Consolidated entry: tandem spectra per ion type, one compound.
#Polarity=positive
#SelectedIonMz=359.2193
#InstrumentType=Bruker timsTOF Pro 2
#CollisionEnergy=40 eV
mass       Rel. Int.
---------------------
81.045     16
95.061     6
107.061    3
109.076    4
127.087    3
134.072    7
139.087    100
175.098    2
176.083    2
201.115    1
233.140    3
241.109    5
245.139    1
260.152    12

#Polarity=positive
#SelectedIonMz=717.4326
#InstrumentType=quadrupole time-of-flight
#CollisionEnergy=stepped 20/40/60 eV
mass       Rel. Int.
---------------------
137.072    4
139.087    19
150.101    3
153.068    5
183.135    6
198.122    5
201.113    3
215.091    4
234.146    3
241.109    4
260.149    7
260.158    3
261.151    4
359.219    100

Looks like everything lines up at 358.2120 from 359.2193 as [M+H]+, 358.2127 from 717.4326 as [2M+H]+ neutral.
Formula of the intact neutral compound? C18H26N6O2. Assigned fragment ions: from the [M+H]+ precursor, 260.152 C13H18N5O+; 139.087 C7H11N2O+; 134.072 C7H8N3+; 95.061 C5H7N2+; 81.045 C4H5N2+. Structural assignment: c1(C2C(NCc3cnn(CCOC)c3)CC(=O)N2C2CC2)ccnn1C.
